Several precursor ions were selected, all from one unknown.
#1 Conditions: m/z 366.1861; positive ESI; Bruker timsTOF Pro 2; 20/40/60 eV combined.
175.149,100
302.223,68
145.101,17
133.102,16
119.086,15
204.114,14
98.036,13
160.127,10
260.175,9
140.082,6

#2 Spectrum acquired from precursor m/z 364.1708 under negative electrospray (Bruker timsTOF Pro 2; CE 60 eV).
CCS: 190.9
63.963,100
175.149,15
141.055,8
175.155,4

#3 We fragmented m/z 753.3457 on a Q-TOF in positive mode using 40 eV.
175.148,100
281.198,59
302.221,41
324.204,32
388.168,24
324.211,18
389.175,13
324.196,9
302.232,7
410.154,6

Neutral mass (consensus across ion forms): 365.1788 from 366.1861 as [M+H]+; 365.1781 from 364.1708 as [M-H]-; 365.1782 from 753.3457 as [2M+Na]+
{"formula": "C18H27N3O3S", "fragments": "from the [M-H]- precursor, 175.149 C13H19-, 63.963 O2S-", "smiles": "CCCn1c(O)nnc1S(=O)(=O)Cc1c(C)cc(C(C)(C)C)cc1C"}
